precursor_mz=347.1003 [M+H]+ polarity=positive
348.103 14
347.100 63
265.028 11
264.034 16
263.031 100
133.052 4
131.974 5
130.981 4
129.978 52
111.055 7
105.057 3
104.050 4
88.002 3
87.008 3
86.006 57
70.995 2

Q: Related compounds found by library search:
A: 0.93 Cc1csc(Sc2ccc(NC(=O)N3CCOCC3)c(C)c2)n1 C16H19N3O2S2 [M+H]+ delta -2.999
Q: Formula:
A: C16H18N4OS2
Q: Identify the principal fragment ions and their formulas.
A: 263.031 C12H11N2OS2+; 129.978 C4H4NS2+; 111.055 C5H7N2O+; 104.050 C7H6N+; 86.006 C3H4NS+
Q: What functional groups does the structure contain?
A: nitrile, urea, benzene ring, thiazole
Q: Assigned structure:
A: Cc1csc(Sc2ccc(NC(=O)N(C)CCC#N)c(C)c2)n1
Q: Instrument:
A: Bruker timsTOF Pro 2
Q: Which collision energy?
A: 20/40/60 eV combined
Q: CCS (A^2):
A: 178.5
